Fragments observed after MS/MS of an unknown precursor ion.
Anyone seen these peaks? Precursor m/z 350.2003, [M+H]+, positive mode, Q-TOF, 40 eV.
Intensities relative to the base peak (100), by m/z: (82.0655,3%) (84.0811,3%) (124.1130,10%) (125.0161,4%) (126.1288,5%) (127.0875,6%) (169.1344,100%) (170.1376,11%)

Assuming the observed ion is [M+H]+, M is 350.2003 - 1.0073 = 349.1930 Da.
Of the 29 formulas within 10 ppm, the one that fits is C19H28ClN3O (+2.7 ppm, RDBE 7).
The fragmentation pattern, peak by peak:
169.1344 C9H17N2O+, loss of C10H12ClN
127.0875 C6H11N2O+, loss of C13H18ClN
126.1288 C8H16N+, loss of C11H13ClN2O
125.0161 C7H6Cl+, loss of C12H23N3O; chlorobenzyl
124.1130 C8H14N+, loss of C11H15ClN2O
82.0655 C5H8N+, loss of C14H21ClN2O
Substructures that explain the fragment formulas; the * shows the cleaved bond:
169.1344 *C(=O)NCC1CCN(CCC)C1
126.1288 *CC1CCN(CCC)C1
125.0161 *Cc1ccccc1Cl
124.1130 *CC1CCN(CCC)C1
Spectrum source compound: CCCN1CCC(CNC(=O)N2CC(Cc3ccccc3Cl)C2)C1, C19H28ClN3O.
